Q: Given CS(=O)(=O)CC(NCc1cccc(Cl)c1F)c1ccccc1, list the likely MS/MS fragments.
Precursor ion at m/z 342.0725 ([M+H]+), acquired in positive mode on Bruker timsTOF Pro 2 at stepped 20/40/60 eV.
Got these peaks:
  77.0389/3 C6H5+
  78.0468/14 C6H6+
  78.9852/2 CH3O2S+
  91.0544/13 C7H7+
  103.0544/18 C8H7+
  104.0621/100 C8H8+
  119.0494/4
  120.0572/7
  121.0651/8
  143.0061/20 C7H5ClF+
  160.0328/13 C7H8ClFN+
  183.0477/76 C9H11O2S+
  342.0730/12 C16H18ClFNO2S+
Collision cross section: 173.0
